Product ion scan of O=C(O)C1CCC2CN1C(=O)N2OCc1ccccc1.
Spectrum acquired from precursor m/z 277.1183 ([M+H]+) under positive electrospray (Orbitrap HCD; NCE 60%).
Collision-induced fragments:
Major (> 30 %) | 80.0490 [C5H6N+] 91.0538 [C7H7+]
Moderate (5–30 %) | 55.0539 [C4H7+] 77.0381 [C6H5+] 79.0538 [C6H7+] 82.0647 [C5H8N+] 95.0487 [C6H7O+] 105.0443 [C6H5N2+] 125.0704 [C6H9N2O+]
Minor (≤ 5 %) | 53.0383 [C4H5+] 65.0382 [C5H5+] 68.0490 [C4H6N+] 97.0755 [C5H9N2+]
